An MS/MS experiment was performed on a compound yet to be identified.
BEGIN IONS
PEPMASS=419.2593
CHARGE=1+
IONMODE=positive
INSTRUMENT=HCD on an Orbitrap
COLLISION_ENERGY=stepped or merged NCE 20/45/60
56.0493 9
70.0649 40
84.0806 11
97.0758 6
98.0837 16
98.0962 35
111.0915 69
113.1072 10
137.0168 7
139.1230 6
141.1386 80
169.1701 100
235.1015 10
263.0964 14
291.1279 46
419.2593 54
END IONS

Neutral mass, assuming [M+H]+: 419.2593 - 1.0073 = 418.2520 Da.
5 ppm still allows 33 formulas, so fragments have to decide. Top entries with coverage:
C22H40Cl2N2O +0.6 ppm, 99%
C21H40ClN2O2P +1.0 ppm, 99%
C21H34N6OS +1.3 ppm, 100%
C20H36ClFN4O2 +2.3 ppm, 100%
C19H36FN4O3P +2.7 ppm, 100%
Candidate C21H34N6OS preferred (+1.3 ppm, RDBE 8); candidates such as C20H36ClFN4O2 achieve the same coverage only with more heteroatom kinds.
The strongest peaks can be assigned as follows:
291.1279 C14H19N4OS+, loss of C7H16N2
169.1701 C10H21N2+, loss of C11H14N4OS
141.1386 C8H17N2+, loss of C13H18N4OS
111.0915 C6H11N2+, loss of C15H24N4OS
98.0962 C6H12N+, loss of C15H23N5OS
98.0837 C5H10N2+, loss of C16H25N4OS
70.0649 C4H8N+, loss of C17H27N5OS
Structural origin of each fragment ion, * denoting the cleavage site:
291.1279 *CCCN1CCN(Cc2nc(-c3cccs3)no2)CC1
169.1701 *CCCN1CCN(C(C)C)CC1
141.1386 *CN1CCN(C(C)C)CC1
The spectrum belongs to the C21H34N6OS compound CC(C)N1CCN(CCCN2CCN(Cc3nc(-c4cccs4)no3)CC2)CC1.
